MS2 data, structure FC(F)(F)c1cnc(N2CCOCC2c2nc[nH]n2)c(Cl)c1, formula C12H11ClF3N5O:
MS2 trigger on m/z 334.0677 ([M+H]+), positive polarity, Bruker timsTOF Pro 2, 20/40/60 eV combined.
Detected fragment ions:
m/z	RA
70.041	4.2
179.983	12.9
196.013	6.6
197.010	6.4
209.009	41.1
221.010	11.8
223.025	35.4
237.004	6.5
237.041	18.9
247.025	7.2
265.036	100.0
334.069	35.8
CCS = 167.5
